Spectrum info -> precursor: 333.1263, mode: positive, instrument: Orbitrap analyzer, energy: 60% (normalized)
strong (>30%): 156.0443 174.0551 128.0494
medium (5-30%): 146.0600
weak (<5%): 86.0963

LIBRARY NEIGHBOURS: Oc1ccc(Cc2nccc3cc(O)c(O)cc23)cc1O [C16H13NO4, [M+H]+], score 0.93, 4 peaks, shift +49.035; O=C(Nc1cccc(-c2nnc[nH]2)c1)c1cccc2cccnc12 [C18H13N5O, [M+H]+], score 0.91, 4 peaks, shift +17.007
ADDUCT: [M+H]+
CANDIDATE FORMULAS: C17H20N2O3S (-1.3 ppm), C8H22FN6O3PS (-1.7 ppm), C11H21N6O2PS (+1.8 ppm), C11H23Cl2FN4O2 (+2.5 ppm), C12H20F4N2O2S (+2.6 ppm); 37 CHNOPSFCl formulas within 5 ppm
FORMULA: C17H20N2O3S
GROUPS: amide; sulfone; benzene ring; pyridine
SMILES: CS(=O)(=O)C1CCCN(C(=O)c2cccc3cccnc23)CC1
